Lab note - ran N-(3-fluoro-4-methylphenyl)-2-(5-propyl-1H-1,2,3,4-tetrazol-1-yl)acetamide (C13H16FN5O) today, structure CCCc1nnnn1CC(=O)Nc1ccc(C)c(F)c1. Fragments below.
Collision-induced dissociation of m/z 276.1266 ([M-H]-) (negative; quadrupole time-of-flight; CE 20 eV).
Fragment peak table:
Abundant: 233.109	276.127
Less abundant: 111.068	124.057	125.084	179.063
Low abundance: 150.036	164.051
